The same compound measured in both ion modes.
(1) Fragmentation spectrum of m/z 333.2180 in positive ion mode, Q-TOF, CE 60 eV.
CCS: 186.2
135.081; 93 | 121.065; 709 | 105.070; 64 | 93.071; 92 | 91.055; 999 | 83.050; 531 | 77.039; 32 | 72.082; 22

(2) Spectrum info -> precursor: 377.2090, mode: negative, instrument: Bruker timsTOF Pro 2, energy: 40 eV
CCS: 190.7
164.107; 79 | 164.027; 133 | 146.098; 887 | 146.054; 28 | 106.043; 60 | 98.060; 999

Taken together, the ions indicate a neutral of 332.2107 from 333.2180 as [M+H]+, 332.2108 from 377.2090 as [M+HCOO]-.
Molecular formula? C19H28N2O3. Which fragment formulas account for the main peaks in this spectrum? from the [M+H]+ precursor, 135.081 C9H11O+; 105.070 C8H9+; 91.055 C7H7+; 83.050 C5H7O+; 77.039 C6H5+. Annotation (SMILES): O(C)c1ccccc1C(C)(C)CNC(=O)CCNC(=O)C1CC1C.
